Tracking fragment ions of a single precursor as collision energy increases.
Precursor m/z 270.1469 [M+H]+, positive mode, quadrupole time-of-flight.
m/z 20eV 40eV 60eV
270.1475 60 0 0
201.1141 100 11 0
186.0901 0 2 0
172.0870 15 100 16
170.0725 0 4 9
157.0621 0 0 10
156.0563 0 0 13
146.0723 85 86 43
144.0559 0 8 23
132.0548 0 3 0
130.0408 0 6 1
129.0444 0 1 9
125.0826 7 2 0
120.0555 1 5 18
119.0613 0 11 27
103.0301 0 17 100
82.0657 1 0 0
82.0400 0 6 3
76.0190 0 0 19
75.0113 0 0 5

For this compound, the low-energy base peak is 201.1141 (C11H13N4+) and the high-energy base peak is 103.0301 (C6H3N2+).
fragments: 201.1141 C11H13N4+; 172.0870 C10H10N3+; 157.0621 C9H7N3+; 156.0563 C9H6N3+; 146.0723 C8H8N3+; 144.0559 C8H6N3+; 120.0555 C6H6N3+; 119.0613 C7H7N2+
formula: C13H15N7
smiles: N#Cc1ccnc(N2CCN(Cc3nc[nH]n3)CC2)c1
